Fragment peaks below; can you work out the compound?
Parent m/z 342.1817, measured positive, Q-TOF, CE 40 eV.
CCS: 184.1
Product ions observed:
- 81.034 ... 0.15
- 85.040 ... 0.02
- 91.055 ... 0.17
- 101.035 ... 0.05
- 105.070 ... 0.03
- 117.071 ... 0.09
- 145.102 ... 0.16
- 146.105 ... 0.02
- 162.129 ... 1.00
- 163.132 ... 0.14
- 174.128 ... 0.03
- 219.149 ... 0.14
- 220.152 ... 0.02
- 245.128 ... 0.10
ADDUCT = [M+H]+
FORMULA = C19H23N3O3
SMILES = O=C(CNC(=O)N1CCC(Cc2ccccc2)C1)NCc1ccco1
